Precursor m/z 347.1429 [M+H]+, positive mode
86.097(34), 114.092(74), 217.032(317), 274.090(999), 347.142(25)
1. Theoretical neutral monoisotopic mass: 346.1351
2. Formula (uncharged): C18H22N2O3S
3. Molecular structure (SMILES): CN(C)C(=O)C(C)(C)NS(=O)(=O)c1ccccc1-c1ccccc1
4. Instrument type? Bruker timsTOF Pro 2
5. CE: 20 eV
6. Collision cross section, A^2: 174.0
